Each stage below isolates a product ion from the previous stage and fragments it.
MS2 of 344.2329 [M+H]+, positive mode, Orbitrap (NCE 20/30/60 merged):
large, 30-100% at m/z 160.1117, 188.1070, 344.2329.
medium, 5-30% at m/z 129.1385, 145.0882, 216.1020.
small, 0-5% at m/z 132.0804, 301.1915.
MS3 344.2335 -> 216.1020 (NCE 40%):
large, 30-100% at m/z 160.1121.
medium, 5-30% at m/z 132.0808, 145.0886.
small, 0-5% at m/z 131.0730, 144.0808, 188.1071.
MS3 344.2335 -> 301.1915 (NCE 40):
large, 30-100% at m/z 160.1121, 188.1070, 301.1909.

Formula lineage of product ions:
C20H30N3O2+ -(C7H16N2)-> C13H14NO2+
C20H30N3O2+ -(C2H5N)-> C18H25N2O2+
formula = C20H29N3O2
class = Organic acids and derivatives > Carboxylic acids and derivatives > Amino acids, peptides, and analogues
name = 3,3,5-TRIMETHYL-1-[2-OXO-2-(4-PROPYLPIPERAZIN-1-YL)ETHYL]-2,3-DIHYDRO-1H-INDOL-2-ONE
smiles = CCCN1CCN(C(=O)CN2C(=O)C(C)(C)c3cc(C)ccc32)CC1
